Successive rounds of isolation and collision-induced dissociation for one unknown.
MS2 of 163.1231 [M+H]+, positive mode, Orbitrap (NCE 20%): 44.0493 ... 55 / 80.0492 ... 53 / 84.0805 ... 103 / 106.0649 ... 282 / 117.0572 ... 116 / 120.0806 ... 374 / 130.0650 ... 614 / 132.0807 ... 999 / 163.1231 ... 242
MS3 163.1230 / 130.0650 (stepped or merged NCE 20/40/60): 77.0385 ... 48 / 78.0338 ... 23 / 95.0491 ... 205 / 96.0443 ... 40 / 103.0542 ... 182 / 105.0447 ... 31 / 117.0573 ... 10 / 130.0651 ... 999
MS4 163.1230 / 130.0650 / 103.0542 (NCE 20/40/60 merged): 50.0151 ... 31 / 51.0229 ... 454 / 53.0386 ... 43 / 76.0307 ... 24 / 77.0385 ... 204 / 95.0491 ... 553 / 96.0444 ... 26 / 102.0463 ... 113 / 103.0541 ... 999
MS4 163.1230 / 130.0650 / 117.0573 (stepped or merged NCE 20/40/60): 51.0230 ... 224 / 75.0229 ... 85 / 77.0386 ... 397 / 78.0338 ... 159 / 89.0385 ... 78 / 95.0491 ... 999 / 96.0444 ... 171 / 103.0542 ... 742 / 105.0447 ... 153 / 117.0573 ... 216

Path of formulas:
C10H15N2+, minus CH7N gives C9H8N+, minus CHN gives C8H7+
C10H15N2+, minus CH7N gives C9H8N+, minus CH gives C8H7N+
Formula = C10H14N2
Np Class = Alkaloids > Nicotinic acid alkaloids
Smiles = CNCCC=Cc1cccnc1
Name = Metanicotine
